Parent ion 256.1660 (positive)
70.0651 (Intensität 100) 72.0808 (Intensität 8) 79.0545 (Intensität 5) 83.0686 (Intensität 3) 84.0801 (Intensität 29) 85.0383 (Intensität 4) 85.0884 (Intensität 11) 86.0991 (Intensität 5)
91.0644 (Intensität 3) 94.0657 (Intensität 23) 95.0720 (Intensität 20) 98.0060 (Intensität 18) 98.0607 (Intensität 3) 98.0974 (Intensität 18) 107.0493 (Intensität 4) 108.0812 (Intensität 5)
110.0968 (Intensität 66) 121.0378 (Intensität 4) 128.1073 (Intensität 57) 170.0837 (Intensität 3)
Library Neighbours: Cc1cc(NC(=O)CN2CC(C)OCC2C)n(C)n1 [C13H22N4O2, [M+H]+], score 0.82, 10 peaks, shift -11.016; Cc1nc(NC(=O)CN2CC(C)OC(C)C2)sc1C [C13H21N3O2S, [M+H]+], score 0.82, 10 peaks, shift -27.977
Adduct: [M+H]+
Formula: C12H21N3O3
Fragments: 128.1073 C7H14NO+, 110.0968 C7H12N+, 98.0974 C6H12N+, 95.0720 C6H9N+, 94.0657 C6H8N+, 85.0884 C5H11N+, 84.0801 C5H10N+, 70.0651 C4H8N+
Smiles: CC1CN(CC(=O)NC(=O)NC2CC2)CC(C)O1
Instrument: Bruker timsTOF Pro 2
Collision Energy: 60 eV
Ccs: 160.6
